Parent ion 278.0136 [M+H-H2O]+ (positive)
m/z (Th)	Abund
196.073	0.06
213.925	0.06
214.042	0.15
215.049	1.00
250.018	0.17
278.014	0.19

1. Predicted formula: C14H11Cl2NO2
2. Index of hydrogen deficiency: 9
3. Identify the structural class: Benzene and substituted derivatives / Halobenzenes
4. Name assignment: diclofenac
5. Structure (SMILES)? c1(Nc2ccccc2CC(=O)O)c(Cl)cccc1Cl
6. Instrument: Orbitrap ID-X
7. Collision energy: 20% (normalized)
